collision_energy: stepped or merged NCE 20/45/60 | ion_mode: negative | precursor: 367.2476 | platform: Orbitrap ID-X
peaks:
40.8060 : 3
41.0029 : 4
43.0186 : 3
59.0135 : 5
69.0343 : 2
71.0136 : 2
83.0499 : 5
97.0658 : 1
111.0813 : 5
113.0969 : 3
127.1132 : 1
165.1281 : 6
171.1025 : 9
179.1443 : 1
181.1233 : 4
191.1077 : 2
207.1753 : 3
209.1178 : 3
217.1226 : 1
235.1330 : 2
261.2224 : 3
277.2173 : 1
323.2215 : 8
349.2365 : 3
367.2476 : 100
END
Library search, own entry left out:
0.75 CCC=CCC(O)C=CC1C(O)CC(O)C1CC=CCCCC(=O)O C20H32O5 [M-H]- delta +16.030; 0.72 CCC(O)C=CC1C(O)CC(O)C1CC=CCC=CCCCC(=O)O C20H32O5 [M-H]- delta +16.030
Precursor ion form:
[M-H]-
Formula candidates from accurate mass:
C21H36O5 (-3.8 ppm), C17H32F4N4 (-3.9 ppm), C15H34F2N6S (+4.1 ppm); 12 CHNOPSFCl formulas within 5 ppm
Proposed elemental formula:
C21H36O5
Identify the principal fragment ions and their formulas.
323.2215 C19H31O4-; 171.1025 C9H15O3-; 165.1281 C11H17O-
Which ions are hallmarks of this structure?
59.0135 = acetate or sugar cross-ring ion
In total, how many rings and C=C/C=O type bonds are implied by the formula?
4
Structural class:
Fatty Acyls / Eicosanoids
Name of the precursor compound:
Carboprost
Elucidated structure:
CCCCCC(C)(O)C=CC1C(O)CC(O)C1CC=CCCCC(=O)O
